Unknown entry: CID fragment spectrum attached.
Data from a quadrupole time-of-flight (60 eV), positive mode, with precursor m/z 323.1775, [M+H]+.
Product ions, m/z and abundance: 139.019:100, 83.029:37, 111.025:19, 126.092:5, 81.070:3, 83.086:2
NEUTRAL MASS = 322.1693
PRECURSOR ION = C17H24FN2O3+
FORMULA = C17H23FN2O3
RDBE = 7
GROUPS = amide, phenol, benzene ring, aryl fluoride
NAME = 2-fluoro-4-hydroxy-N-{3-[(propan-2-yl)carbamoyl]cyclohexyl}benzamide
SMILES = CC(C)NC(=O)C1CCCC(NC(=O)c2ccc(O)cc2F)C1
